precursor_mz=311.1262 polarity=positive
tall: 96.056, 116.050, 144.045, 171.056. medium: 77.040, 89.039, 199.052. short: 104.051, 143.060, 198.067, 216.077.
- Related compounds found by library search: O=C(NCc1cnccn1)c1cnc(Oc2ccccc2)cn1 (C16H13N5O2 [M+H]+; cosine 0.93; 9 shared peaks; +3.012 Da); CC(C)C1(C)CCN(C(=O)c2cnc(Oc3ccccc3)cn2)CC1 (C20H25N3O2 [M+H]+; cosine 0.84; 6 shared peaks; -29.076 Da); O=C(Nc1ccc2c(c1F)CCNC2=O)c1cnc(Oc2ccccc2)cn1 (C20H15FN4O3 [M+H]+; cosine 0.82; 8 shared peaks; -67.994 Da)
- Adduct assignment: [M+H]+
- Neutral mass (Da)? 310.1178
- Neutral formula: C15H14N6O2
- SMILES: Cc1n[nH]c(CNC(=O)c2cnc(Oc3ccccc3)cn2)n1
- MS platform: Bruker timsTOF Pro 2
- Which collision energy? 40 eV
- Collision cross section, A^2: 181.4
